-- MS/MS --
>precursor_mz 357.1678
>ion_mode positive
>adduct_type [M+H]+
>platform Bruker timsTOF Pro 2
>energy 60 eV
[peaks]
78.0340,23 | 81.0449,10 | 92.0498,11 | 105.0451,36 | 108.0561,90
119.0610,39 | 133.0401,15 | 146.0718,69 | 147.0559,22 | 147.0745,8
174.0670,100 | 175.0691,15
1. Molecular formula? C17H20N6O3
2. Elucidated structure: Cc1cc2ncc(C(=O)N3CC(C)OC(c4nc(C)no4)C3)c(C)n2n1
